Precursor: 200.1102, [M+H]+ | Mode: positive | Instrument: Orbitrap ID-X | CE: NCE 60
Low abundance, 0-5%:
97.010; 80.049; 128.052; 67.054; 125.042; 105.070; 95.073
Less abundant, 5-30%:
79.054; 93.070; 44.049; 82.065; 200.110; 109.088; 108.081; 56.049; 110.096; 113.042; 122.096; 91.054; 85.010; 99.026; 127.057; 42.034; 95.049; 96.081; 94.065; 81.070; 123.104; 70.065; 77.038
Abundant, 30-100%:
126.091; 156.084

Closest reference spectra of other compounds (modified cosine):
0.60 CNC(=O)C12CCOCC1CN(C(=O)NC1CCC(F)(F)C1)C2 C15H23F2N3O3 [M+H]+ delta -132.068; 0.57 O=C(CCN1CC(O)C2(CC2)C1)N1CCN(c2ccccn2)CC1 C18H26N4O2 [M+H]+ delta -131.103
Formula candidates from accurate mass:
C10H17NOS (-0.8 ppm), C7H15F2NO3 (+4.6 ppm)
Formula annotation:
C10H17NOS
Exercise: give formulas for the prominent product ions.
156.084 C8H14NS+, 126.091 C7H12NO+, 109.088 C7H11N+, 108.081 C7H10N+, 93.070 C7H9+, 82.065 C5H8N+, 79.054 C6H7+, 44.049 C2H6N+
How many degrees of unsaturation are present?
3
Superclass/class:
Organoheterocyclic compounds > Azaspirodecane derivatives
Identify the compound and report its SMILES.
CC1OC2(CS1)CN1CCC2CC1
Compound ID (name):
Cevimeline
